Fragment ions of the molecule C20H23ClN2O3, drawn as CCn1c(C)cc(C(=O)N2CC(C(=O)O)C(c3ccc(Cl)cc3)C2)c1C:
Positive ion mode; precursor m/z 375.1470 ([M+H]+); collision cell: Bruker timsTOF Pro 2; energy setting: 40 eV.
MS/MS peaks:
+++ > 30 %: 150.092 [C9H12NO+] 163.031 [C10H8Cl+]
++ 5–30 %: 122.060 [C7H8NO+] 125.016 [C7H6Cl+] 127.055 [C10H7+] 128.062 [C10H8+] 191.026 [C11H8ClO+] 206.037 [C11H9ClNO+]
+ ≤ 5 %: 130.078 [C10H10+] 141.011 144.058 179.027 [C10H8ClO+]
CCS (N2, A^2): 193.5
